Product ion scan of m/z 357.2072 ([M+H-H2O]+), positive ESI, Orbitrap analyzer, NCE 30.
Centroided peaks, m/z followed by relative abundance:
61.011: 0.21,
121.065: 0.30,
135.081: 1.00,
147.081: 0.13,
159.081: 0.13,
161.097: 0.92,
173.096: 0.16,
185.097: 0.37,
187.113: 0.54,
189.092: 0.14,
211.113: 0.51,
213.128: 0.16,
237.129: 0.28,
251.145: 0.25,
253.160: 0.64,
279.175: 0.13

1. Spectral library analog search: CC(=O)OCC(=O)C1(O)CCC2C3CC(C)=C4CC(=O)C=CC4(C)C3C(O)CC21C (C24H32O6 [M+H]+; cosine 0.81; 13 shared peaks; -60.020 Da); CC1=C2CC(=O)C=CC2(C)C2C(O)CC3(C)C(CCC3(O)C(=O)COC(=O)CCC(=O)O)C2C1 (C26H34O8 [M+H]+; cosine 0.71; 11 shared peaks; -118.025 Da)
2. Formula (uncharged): C22H30O5
3. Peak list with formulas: 253.160 C18H21O+, 161.097 C11H13O+, 135.081 C9H11O+
4. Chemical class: Hydroxysteroids
5. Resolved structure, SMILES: CC1CC2C(C(O)CC3(C)C2CCC3(O)C(=O)CO)C2(C)C=CC(=O)C=C12
6. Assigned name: methylprednisolone
